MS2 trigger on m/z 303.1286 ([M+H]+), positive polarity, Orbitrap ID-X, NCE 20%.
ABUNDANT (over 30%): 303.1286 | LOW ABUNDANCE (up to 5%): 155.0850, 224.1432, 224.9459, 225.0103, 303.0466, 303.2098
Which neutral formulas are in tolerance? C12H19FN4O2S (+0.2 ppm), C10H21F2N2O4P (+2.1 ppm), C9H20F2N4O3S (-3.6 ppm); 20 CHNOPSFCl formulas within 5 ppm. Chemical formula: C12H19FN4O2S. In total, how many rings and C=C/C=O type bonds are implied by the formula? 5. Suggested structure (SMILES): CCc1ncnc(N2CCC(N(C)S(C)(=O)=O)C2)c1F. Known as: N-[1-(6-ethyl-5-fluoropyrimidin-4-yl)pyrrolidin-3-yl]-N-methylmethanesulfonamide.
